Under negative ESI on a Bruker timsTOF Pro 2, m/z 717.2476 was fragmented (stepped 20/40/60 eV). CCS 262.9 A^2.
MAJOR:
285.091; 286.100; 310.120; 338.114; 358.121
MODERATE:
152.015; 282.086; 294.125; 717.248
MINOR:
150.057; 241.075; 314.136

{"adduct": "[2M-H]-", "neutral_mass": "359.1281", "formula": "C18H18FN3O4", "groups": "carboxylic acid; amide; benzene ring; pyrimidine; aryl fluoride", "smiles": "CC(Oc1ccc(NC(=O)C2CCc3ncncc3C2)cc1F)C(=O)O"}
